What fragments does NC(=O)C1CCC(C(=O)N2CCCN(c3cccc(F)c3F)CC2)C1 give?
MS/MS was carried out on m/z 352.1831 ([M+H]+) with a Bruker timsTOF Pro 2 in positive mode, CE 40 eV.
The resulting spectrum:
67.055; 9 / 69.071; 2 / 95.050; 3 / 97.065; 2 / 112.076; 14 / 140.072; 10 / 152.108; 4 / 156.063; 5 / 166.087; 4 / 168.103; 7 / 170.078; 11 / 185.089; 9 / 196.094; 4 / 210.097; 3 / 211.069; 9 / 211.105; 11 / 213.121; 100 / 239.100; 4 / 307.162; 8 / 335.157; 37
